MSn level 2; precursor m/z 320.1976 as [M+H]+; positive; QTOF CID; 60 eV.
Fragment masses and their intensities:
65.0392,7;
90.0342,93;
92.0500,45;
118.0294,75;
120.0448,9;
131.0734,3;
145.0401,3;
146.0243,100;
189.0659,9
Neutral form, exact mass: 319.1896
Give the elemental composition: C17H25N3O3
Which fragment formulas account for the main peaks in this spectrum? 189.0659 C10H9N2O2+; 146.0243 C8H4NO2+; 131.0734 C9H9N+; 120.0448 C7H6NO+; 118.0294 C7H4NO+; 92.0500 C6H6N+; 90.0342 C6H4N+; 65.0392 C5H5+
Deduced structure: CC(C)NC(=O)Nc1cccc(C(=O)N2CCOCC2(C)C)c1
Best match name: 1-[3-(3,3-dimethylmorpholine-4-carbonyl)phenyl]-3-(propan-2-yl)urea
